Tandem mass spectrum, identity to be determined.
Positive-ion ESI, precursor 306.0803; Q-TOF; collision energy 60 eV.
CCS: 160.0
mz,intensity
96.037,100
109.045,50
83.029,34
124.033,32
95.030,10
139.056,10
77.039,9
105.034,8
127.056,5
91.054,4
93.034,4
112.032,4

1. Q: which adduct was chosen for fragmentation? [M+H]+
2. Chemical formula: C12H16FNO5S
3. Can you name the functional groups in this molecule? carboxylic acid; methoxy; sulfonamide; benzene ring; aryl fluoride
4. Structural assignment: COc1ccc(S(=O)(=O)N(C)C(C)C(=O)O)c(C)c1F
